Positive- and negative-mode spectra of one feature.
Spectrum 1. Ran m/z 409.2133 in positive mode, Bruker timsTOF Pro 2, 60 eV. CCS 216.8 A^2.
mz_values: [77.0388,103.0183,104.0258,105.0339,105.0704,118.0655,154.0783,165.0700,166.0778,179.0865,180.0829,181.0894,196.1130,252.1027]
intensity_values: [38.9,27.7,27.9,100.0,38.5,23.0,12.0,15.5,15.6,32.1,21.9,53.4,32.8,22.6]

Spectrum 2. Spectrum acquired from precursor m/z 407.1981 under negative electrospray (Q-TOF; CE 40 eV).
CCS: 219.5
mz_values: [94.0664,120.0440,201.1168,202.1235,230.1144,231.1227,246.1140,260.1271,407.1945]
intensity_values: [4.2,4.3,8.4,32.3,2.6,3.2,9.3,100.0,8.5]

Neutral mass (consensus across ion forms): 408.2060 from 409.2133 as [M+H]+; 408.2054 from 407.1981 as [M-H]-
Question: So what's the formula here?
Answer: C24H28N2O4
Question: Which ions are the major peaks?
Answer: from the [M+H]+ precursor, 196.1130 C14H14N+, 181.0894 C13H11N+, 105.0704 C8H9+, 105.0339 C7H5O+, 77.0388 C6H5+
Question: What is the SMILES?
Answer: COC(=O)C1(C)CN(C(=O)c2ccc(C(=O)NCc3cccc(C)c3)cc2)CC1C
